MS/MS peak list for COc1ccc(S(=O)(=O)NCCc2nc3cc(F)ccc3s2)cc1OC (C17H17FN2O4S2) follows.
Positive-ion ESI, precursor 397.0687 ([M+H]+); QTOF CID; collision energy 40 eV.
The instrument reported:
    137.0602 (100%)
    153.0550 (29%)
    180.0284 (19%)
    168.0280 (14%)
    77.0388 (10%)
    122.0365 (9%)
    201.0217 (9%)
    109.0652 (8%)
    94.0418 (7%)
    79.0544 (7%)
    259.0015 (4%)
    125.0601 (4%)
